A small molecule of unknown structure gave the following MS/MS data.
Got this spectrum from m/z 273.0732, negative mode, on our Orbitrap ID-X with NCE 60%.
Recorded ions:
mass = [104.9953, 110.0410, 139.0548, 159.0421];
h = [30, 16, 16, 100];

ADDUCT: [M-H]-
NEUTRAL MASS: 274.0817
PRECURSOR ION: C13H12F3O3-
FRAGMENTS: 159.0421 C8H6F3-, 139.0548 C11H7-
FORMULA: C13H13F3O3
RDBE: 6
GROUPS: carboxylic acid, benzene ring, trifluoromethyl
SMILES: O=C(O)C1(Cc2ccc(C(F)(F)F)cc2)CCOC1
